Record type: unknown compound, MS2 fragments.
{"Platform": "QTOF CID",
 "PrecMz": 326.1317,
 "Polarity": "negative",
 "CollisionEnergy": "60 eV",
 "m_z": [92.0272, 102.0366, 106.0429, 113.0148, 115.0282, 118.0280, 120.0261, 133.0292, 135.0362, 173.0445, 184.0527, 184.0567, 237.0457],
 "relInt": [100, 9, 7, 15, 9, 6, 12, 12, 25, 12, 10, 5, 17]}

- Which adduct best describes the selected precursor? [M-H]-
- Molecular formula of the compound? C18H18FN3O2
- Compound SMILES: CN(C)C(=O)COc1cccc(CNc2cccc(F)c2C#N)c1
